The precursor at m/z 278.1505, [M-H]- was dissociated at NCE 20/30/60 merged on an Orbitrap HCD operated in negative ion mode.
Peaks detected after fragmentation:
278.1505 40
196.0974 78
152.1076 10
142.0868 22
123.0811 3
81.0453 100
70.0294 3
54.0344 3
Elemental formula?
C14H21N3O3
Proposed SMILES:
N1(C(=O)CCn2cc(C)cn2)CCC(CC(=O)O)CC1
